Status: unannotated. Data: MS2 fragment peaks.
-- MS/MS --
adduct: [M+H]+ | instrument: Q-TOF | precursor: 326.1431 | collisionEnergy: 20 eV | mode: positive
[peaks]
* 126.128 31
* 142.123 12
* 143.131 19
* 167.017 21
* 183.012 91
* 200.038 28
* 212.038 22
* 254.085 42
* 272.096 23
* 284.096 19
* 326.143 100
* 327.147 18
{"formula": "C16H23NO4S", "smiles": "C1COc2c1cccc2S(=O)(=O)N1CC(CC)OC(CC)C1"}
